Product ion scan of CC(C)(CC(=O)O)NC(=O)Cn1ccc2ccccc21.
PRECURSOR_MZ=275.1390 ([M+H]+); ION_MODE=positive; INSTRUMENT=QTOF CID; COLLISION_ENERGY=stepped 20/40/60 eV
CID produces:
peak_mz=77.039, int=7, label=C6H5+;
peak_mz=83.049, int=12, label=C5H7O+;
peak_mz=103.055, int=10;
peak_mz=128.050, int=3, label=C9H6N+;
peak_mz=130.066, int=100, label=C9H8N+;
peak_mz=175.087, int=13, label=C10H11N2O+;
peak_mz=215.118, int=10, label=C13H15N2O+;
peak_mz=257.129, int=7, label=C15H17N2O2+;
peak_mz=275.139, int=4, label=C15H19N2O3+
Ion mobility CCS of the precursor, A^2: 163.8
